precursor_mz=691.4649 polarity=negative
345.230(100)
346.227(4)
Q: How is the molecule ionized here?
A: [2M-H]-
Q: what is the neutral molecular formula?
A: C19H30N4O2
Q: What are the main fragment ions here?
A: 345.230 C19H29N4O2-
Q: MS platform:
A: Bruker timsTOF Pro 2
Q: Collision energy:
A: 20 eV
Q: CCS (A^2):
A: 268.3
